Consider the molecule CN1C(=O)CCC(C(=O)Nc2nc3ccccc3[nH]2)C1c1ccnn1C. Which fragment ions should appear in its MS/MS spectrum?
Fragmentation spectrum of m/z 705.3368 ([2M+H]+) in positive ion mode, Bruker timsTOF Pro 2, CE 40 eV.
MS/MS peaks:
over 30%:
160.0510, 194.1298, 230.0923, 353.1708
5 to 30%:
134.0738
Collision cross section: 266.2
